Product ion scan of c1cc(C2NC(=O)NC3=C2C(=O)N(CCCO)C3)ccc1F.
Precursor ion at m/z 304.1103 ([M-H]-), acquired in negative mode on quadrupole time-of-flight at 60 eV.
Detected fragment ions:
107.024 (I=8)
121.028 (I=37)
122.035 (I=46)
123.056 (I=9)
134.036 (I=18)
136.028 (I=21)
149.022 (I=6)
150.031 (I=93)
160.052 (I=7)
162.030 (I=100)
163.039 (I=31)
180.073 (I=9)
180.079 (I=17)
208.071 (I=75)
Ion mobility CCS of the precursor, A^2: 169.9
